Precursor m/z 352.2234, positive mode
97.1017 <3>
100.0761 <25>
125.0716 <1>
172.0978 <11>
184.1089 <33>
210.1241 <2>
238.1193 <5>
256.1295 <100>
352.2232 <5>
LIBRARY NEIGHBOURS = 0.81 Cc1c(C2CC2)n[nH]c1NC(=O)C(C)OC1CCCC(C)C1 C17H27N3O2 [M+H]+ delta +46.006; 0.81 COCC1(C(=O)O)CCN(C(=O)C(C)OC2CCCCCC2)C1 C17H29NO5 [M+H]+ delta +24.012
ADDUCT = [M+H]+
CANDIDATE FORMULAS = C18H29N3O4 (+0.9 ppm), C11H26F5N7 (-2.5 ppm), C16H28F3N3O2 (+7.9 ppm), C14H25N9O2 (+8.5 ppm); 26 CHNOPSFCl formulas within 10 ppm
FORMULA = C18H29N3O4
GROUPS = amide, methoxy, pyrrolidine
SMILES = C1(OC(C)C(=O)N2CC(OC)CC2c2nnc(C)o2)CCCC(C)C1
INSTRUMENT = Bruker timsTOF Pro 2
COLLISION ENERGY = 20 eV
CCS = 186.4
